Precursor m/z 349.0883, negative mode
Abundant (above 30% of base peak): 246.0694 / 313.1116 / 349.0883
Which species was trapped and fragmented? [M+Cl]-. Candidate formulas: C11H18F4N4S (+0.2 ppm), C16H15FN4O2 (+3.2 ppm), C16H18N4OS (-3.9 ppm); 23 CHNOPSFCl formulas within 5 ppm. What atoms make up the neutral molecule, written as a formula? C16H18N4OS. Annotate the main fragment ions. 313.1116 C16H17N4OS-. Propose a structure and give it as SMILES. O=C(CC(c1ccsc1)n1cccc1)NCCc1cnc[nH]1. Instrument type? Orbitrap ID-X. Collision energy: NCE 15.
